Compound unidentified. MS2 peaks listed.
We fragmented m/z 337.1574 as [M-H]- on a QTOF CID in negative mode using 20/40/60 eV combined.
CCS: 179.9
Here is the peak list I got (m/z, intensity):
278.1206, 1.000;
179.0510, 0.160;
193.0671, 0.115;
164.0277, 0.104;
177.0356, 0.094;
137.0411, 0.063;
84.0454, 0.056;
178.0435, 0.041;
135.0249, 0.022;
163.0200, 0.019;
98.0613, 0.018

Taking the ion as [M-H]-, the neutral mass is 337.1574 + 1.0073 = 338.1647 Da.
Of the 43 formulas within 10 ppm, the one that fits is C17H23FN2O4 (+1.5 ppm, RDBE 7).
The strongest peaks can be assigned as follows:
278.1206 C15H17FNO3-, loss of C2H5NO
193.0671 C11H10FO2-, loss of C6H12N2O2
179.0510 C10H8FO2-, loss of C7H14N2O2
177.0356 C10H6FO2-, loss of C7H16N2O2
164.0277 C9H5FO2-, loss of C8H17N2O2
For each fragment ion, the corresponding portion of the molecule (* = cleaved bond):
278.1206 *C1(O)CCCN(C(=O)CCc2ccc(OC)c(F)c2)C1
179.0510 *C(=O)CCc1ccc(OC)c(F)c1
164.0277 *Oc1ccc(CCC(*)=O)cc1F
Everything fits COc1ccc(CCC(=O)N2CCCC(O)(CC(N)=O)C2)cc1F, a C17H23FN2O4 molecule.
